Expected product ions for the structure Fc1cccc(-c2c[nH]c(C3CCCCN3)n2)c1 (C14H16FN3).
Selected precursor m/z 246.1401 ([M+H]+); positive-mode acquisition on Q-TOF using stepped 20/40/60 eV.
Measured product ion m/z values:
83.029; 3 | 84.081; 42 <C5H10N+> | 109.045; 26 <C7H6F+> | 116.050; 4 <C8H6N+> | 135.048; 4 | 136.056; 18 | 163.067; 100 <C9H8FN2+> | 175.067; 3 <C10H8FN2+> | 201.082; 2 <C12H10FN2+> | 229.114; 11 <C14H14FN2+> | 246.141; 10 <C14H17FN3+>.
